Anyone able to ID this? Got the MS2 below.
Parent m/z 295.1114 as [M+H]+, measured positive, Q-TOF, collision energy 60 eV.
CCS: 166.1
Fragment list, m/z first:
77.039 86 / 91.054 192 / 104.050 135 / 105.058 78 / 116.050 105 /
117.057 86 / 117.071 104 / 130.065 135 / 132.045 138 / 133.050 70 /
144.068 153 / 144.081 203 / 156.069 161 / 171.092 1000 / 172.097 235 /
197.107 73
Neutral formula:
C14H18N2O3S
Assigned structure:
CC(C)c1ccc(-n2ccnc2S(=O)(=O)CCO)cc1
